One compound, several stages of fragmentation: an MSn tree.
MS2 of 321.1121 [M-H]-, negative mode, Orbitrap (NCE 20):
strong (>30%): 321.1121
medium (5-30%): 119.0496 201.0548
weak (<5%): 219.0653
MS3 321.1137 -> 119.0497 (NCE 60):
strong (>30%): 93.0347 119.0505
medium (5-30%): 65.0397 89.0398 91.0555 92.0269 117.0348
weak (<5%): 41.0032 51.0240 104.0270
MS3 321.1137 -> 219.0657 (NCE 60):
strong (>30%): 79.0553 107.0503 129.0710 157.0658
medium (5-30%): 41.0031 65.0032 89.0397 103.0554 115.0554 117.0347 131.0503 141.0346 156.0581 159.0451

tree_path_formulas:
C20H17O4- -(C12H10O3)-> C8H7O-
Q: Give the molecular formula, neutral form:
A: C20H18O4
Q: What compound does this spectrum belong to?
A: Isobavachromene
Q: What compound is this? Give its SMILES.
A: CC1(C)C=Cc2c(ccc(C(=O)C=Cc3ccc(O)cc3)c2O)O1
Q: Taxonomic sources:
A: Dorstenia poinsettifolia, Dorstenia barteri and others
